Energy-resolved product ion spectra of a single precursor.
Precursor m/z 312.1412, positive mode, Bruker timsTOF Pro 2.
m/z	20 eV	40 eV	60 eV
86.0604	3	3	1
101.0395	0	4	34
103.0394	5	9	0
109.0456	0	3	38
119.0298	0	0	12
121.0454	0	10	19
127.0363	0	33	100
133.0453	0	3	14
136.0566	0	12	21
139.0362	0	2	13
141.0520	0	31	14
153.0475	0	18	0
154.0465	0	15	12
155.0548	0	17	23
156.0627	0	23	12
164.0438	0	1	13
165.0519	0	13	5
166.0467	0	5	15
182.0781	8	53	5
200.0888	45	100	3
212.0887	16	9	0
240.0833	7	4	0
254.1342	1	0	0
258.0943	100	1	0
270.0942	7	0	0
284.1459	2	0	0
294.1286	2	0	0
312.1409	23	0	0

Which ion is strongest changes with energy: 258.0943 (C12H14F2NO3+) at the low end, 127.0363 (C7H5F2+) at the high end.
{"adduct": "[M+H]+", "fragments": "258.0943 C12H14F2NO3+, 212.0887 C11H12F2NO+, 200.0888 C10H12F2NO+, 182.0781 C10H10F2N+, 166.0467 C9H6F2N+, 165.0519 C10H7F2+, 164.0438 C10H6F2+, 156.0627 C8H8F2N+", "formula": "C16H19F2NO3", "smiles": "O=C(COCC1CC1)N1CCOC(c2ccc(F)cc2F)C1"}
